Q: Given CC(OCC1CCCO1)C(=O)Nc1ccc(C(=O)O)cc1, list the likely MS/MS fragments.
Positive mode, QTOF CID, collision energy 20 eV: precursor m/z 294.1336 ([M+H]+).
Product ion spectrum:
strong (>30%): 85.065
medium (5-30%): 129.091 67.055 164.072
weak (<5%): 101.060 120.045 294.134 210.076
